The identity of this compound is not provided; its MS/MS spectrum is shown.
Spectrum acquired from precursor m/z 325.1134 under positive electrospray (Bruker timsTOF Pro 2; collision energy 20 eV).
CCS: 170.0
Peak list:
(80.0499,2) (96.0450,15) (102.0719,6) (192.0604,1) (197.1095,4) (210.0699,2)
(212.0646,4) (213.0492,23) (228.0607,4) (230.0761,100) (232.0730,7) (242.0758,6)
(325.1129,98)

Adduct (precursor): [M+H]+. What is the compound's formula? C14H17FN4O2S. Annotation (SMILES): Cc1oncc1CN1CC(F)CC1CNC(=O)c1ccsn1.
